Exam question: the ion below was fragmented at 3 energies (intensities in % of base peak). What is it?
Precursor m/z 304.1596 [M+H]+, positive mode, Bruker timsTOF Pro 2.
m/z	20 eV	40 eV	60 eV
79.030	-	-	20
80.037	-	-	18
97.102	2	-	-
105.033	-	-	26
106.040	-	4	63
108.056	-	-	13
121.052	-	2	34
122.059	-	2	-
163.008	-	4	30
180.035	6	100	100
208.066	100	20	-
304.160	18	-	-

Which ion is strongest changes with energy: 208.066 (C8H10N5S+) at the low end, 180.035 (C6H6N5S+) at the high end.
{"formula": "C15H21N5S", "smiles": "c1nccnc1-c1nnc(SC2CCC(C)(C)C2)n1CC"}
